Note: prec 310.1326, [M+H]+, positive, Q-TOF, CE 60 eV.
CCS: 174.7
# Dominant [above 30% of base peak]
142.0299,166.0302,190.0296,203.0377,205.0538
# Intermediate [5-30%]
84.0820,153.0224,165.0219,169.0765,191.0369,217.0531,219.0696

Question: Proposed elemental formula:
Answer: C15H20ClN3O2
Question: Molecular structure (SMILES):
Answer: C1CCCC(C(=O)Nc2cc(Cl)ccc2NCC)NC1=O
